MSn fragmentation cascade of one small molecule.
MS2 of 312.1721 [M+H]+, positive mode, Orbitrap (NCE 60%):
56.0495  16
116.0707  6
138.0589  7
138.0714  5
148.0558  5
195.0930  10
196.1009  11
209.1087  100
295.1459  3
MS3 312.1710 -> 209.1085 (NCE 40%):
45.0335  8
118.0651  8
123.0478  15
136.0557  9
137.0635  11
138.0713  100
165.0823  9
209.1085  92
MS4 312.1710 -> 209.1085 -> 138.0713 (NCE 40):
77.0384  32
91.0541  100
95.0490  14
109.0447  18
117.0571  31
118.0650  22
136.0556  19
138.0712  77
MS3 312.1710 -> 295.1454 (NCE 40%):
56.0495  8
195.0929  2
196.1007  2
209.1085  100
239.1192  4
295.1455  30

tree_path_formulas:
C15H23FN3O3+ -(C4H9NO2)-> C11H14FN2O+ -(C3H5NO)-> C8H9FN+
C15H23FN3O3+ -(H3N)-> C15H20FN2O3+
Formula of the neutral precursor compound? C15H22FN3O3. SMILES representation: CC(=O)N(CC(O)CN)c1ccc(N2CCOCC2)c(F)c1. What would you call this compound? BL6BV7F8EG.
